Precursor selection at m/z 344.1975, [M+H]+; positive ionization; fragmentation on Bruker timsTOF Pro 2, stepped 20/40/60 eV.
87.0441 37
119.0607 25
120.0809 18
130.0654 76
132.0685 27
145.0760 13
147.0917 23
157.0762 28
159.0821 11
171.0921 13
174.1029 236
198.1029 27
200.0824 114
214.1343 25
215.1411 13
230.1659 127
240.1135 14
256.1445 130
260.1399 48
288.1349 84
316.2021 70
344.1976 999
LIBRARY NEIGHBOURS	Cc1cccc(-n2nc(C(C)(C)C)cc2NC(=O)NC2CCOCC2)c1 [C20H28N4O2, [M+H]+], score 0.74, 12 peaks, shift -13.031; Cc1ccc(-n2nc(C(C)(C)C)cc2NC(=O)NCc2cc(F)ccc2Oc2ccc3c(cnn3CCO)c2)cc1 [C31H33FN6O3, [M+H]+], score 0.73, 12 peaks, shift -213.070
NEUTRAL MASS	343.1896
FORMULA	C19H25N3O3
FRAGMENTS	256.1445 C15H18N3O+; 230.1659 C14H20N3+; 174.1029 C10H12N3+
SMILES	Cc1c(C(C)(C)C)nn(-c2ccccc2)c1NC(=O)C1COCCO1
